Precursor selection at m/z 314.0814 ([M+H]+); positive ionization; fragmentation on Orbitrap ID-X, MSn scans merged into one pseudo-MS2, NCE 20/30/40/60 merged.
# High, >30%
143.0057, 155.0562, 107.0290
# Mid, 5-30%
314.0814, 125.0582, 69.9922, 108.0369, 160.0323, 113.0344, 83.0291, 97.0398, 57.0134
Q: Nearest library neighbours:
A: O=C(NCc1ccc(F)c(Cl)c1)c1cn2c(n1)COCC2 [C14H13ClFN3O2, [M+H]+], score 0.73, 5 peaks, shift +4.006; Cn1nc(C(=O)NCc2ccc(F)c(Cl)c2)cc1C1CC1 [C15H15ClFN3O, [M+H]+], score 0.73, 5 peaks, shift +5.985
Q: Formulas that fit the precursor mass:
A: C12H13ClFN5O2 (-0.2 ppm), C14H17Cl2N3O (-2.4 ppm), C15H12ClN5O (+3.5 ppm); 31 CHNOPSFCl formulas within 5 ppm
Q: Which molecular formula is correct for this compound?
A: C12H13ClFN5O2
Q: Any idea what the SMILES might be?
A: Nc1nonc1C(=O)NCCNCc1c(F)cccc1Cl
